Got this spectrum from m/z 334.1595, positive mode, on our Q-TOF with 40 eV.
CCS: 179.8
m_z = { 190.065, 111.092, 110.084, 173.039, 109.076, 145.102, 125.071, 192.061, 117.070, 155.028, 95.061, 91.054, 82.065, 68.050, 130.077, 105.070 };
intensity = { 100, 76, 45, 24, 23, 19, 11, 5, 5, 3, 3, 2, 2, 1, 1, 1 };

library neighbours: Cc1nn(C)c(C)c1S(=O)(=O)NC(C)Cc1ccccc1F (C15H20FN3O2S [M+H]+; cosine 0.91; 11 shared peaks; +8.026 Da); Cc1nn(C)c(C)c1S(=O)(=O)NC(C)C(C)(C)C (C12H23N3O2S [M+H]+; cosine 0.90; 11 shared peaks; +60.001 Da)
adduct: [M+H]+
neutral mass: 333.1511
candidate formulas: C13H26ClF2NO4 (+1.1 ppm), C17H23N3O2S (+3.4 ppm), C18H24NO3P (+8.5 ppm); 45 CHNOPSFCl formulas within 10 ppm
formula: C17H23N3O2S
fragments: 145.102 C11H13+; 117.070 C9H9+; 111.092 C6H11N2+; 110.084 C6H10N2+; 109.076 C6H9N2+
groups: sulfonamide, benzene ring, pyrazole
smiles: Cc1nn(C)c(C)c1S(=O)(=O)NC1CC(C)(C)c2ccccc21
